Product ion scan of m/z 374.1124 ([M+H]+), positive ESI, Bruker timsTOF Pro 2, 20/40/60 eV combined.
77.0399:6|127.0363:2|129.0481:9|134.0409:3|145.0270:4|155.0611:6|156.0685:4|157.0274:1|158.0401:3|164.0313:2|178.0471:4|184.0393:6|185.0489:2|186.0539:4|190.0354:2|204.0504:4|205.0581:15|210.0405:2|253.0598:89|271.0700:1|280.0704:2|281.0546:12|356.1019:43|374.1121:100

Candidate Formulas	C19H14F3N3O2 (+3.5 ppm), C12H22F2N3O4PS (+3.9 ppm), C14H17F2N5O3S (+8.3 ppm); 118 CHNOPSFCl formulas within 10 ppm
Formula	C19H14F3N3O2
Fragments	356.1019 C19H13F3N3O+; 281.0546 C13H8F3N2O2+; 253.0598 C12H8F3N2O+
Smiles	Cc1cc(=O)c(C(=O)Nc2ccccc2)nn1-c1ccccc1C(F)(F)F
